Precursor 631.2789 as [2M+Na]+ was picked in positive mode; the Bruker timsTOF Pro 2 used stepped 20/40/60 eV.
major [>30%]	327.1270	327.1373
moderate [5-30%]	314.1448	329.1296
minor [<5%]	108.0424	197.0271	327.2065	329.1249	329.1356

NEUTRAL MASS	304.1457
FORMULA	C13H24N2O4S
SMILES	O=S(=O)(CC(=O)N1CCN(CCO)CC1)C1CCCC1
